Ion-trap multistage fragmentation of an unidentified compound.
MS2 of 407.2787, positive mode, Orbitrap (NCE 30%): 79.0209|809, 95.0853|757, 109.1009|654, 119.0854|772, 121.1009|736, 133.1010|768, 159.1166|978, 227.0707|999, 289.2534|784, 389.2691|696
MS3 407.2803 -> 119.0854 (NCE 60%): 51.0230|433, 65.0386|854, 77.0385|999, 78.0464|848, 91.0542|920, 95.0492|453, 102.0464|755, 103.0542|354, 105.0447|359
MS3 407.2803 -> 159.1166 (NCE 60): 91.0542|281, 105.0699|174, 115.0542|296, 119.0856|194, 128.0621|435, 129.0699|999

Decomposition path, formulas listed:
C24H39O5+ -(C15H28O5)-> C9H11+
C24H39O5+ -(C12H24O5)-> C12H15+
- Which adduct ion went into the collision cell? [M+H-2H2O]+
- Neutral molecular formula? C24H42O7
- Suggested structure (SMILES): C(COC(=O)CCC(=O)O)C(C)CCC1(C)C(C)CCC2(C)C1CC(O)C(O)C2(C)O
